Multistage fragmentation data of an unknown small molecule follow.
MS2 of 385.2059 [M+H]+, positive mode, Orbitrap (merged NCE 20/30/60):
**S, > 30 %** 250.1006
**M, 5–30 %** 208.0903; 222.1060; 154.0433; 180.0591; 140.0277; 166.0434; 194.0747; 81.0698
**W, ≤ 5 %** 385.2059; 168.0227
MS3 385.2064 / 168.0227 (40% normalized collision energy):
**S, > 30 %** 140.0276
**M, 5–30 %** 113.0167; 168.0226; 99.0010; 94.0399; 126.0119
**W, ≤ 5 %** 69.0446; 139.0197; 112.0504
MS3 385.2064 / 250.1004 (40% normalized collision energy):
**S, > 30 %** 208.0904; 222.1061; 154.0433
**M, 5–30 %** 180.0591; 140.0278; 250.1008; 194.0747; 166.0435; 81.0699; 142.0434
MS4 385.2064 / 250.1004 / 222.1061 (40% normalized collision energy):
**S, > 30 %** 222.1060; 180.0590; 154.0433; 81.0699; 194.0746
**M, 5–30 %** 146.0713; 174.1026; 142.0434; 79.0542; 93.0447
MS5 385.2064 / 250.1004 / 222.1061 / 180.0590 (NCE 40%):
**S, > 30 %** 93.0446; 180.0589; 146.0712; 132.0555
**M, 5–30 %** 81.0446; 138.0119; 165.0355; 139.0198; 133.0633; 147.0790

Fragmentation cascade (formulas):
C21H29N4OS+, minus C15H23N gives C6H6N3OS+
C21H29N4OS+, minus C9H13N gives C12H16N3OS+, minus CO gives C11H16N3S+, minus C3H6 gives C8H10N3S+
FORMULA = C21H28N4OS
SMILES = CCc1cccc(C)c1NC(=O)CSc1nccnc1N1CCCC(C)C1
